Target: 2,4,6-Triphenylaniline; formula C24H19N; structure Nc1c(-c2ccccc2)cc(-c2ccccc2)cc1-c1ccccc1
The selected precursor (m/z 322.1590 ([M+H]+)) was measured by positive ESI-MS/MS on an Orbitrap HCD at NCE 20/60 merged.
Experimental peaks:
strong (>30%): 322.159 [C24H20N+]
medium (5-30%): 91.054 244.112 [C18H14N+] 245.120 [C18H15N+] 289.101 303.117
weak (<5%): 290.109 304.125 [C24H16+]
